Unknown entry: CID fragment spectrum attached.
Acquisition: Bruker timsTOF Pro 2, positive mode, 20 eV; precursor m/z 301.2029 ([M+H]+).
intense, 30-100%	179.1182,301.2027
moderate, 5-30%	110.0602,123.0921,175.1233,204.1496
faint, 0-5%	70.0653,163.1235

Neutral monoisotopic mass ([M+H]+): 301.2029 - 1.0073 = 300.1956 Da
There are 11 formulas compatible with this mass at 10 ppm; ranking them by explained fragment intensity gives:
C17H24N4O +2.0 ppm, 100%
C14H25FN4O2 -1.8 ppm, 88%
C15H29N2O2P -3.5 ppm, 88%
C14H28N4OS -9.2 ppm, 88%
Formula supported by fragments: C17H24N4O, +2.0 ppm, RDBE 8.
Interpretation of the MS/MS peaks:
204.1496 C12H18N3+, loss of C5H7NO
179.1182 C10H15N2O+, loss of C7H10N2
175.1233 C11H15N2+, loss of C6H10N2O
123.0921 C7H11N2+, loss of C10H14N2O
110.0602 C6H8NO+, loss of C11H17N3
Structural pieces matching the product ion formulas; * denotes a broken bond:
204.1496 *CN1CCCC1c1nc2c([nH]1)CCCC2
179.1182 *C1CCCN1Cc1nc(C)c(C)o1
175.1233 *CCCC(*)c1nc2c([nH]1)CCCC2
123.0921 *c1nc2c([nH]1)CCCC2
Verdict: Cc1nc(CN2CCCC2c2nc3c([nH]2)CCCC3)oc1C (formula C17H24N4O).
